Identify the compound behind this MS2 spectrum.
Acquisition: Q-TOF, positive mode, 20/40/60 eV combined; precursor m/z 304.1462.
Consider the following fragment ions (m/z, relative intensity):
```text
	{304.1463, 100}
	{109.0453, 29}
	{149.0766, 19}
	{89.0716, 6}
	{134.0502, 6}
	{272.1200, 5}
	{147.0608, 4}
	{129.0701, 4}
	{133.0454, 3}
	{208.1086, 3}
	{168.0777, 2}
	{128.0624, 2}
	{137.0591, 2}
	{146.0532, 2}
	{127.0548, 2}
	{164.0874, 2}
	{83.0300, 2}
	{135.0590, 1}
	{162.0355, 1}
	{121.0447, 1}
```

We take [M+H]+, so the intact neutral weighs 304.1462 - 1.0073 = 303.1389 Da.
Within 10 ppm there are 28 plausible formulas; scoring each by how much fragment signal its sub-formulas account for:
C13H19F2N3O3 -1.7 ppm, 71%
C16H18FN3O2 +2.0 ppm, 90%
C9H15F2N9O +7.1 ppm, 79%
C13H22FN3O2S -9.1 ppm, 69%
C16H18FN3O2 explains m/z 168.0777 as C7H10N3O2+, a fragment for which C9H15F2N9O has no subformula.
Taking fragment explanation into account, C16H18FN3O2 ranks highest (+2.0 ppm; RDBE 9).
Product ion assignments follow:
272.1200 C15H15FN3O+, loss of methanol (CH4O)
149.0766 C10H10F+, loss of C6H9N3O2
147.0608 C10H8F+, loss of C6H11N3O2
133.0454 C9H6F+, loss of C7H13N3O2
129.0701 C10H9+, loss of C6H10FN3O2
109.0453 C7H6F+, loss of C9H13N3O2; fluorobenzyl
Compound: COCc1nc(O)cc(N2CCCC2c2ccc(F)cc2)n1; Formula: C16H18FN3O2
